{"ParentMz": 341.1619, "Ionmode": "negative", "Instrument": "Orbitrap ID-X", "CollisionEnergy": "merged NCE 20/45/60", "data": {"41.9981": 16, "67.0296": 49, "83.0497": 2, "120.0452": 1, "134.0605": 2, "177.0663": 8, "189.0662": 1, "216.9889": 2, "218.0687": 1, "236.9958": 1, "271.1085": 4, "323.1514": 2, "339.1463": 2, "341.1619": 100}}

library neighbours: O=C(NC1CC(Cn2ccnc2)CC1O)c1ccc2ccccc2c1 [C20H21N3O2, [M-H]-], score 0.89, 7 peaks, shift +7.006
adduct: [M-H]-
formula: C18H22N4O3
diagnostic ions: 41.9981 = cyanate
rdbe: 10
smiles: O=C(NC1CC(Cn2cccn2)CC1O)c1cnc2c(c1)CCCO2
name: rac-N-[(1R,2R)-2-hydroxy-4-[(1H-pyrazol-1-yl)methyl]cyclopentyl]-2H,3H,4H-pyrano[2,3-b]pyridine-6-carboxamide
